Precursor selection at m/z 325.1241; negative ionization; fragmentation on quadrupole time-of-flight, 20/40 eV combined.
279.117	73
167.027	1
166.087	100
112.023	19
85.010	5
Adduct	[M+HCOO]-
Neutral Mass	280.1245
Candidate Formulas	C7H20N8S2 (+2.4 ppm), C11H19ClF2N4 (-2.6 ppm), C14H17F5 (+3.1 ppm), C14H20N2O2S (+4.8 ppm); 24 CHNOPSFCl formulas within 10 ppm
Formula	C14H20N2O2S
Fragments	279.117 C14H19N2O2S-, 166.087 C9H12NO2-, 112.023 C5H6NS-, 85.010 C4H5S-
Rdbe	6
Smiles	Cc1ccc(NC(=O)NC2C3CCC(C3)C2CO)s1
